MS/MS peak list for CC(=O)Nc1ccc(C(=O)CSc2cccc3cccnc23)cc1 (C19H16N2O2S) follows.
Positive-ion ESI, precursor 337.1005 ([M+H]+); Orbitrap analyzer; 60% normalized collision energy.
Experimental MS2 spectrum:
+++ > 30 %: 161.029 / 174.037 | ++ 5–30 %: 106.065 / 130.065 / 173.030 | + ≤ 5 %: 120.044 / 134.060 / 117.057 / 135.068 / 260.053 / 160.022 / 277.080 / 100.021
